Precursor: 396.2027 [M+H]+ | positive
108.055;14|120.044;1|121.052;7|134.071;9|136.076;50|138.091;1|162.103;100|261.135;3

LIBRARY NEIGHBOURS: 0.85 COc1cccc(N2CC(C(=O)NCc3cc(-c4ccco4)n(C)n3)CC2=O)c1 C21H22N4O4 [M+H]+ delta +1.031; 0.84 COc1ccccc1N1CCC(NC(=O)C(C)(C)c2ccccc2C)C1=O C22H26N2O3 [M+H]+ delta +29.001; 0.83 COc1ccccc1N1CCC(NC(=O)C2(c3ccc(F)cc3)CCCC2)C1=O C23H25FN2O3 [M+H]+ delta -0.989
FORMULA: C21H25N5O3
SMILES: COc1ccccc1N1CC(C(=O)NC2CCCN(c3ncccn3)C2)CC1=O
INSTRUMENT: Orbitrap ID-X
COLLISION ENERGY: NCE 45
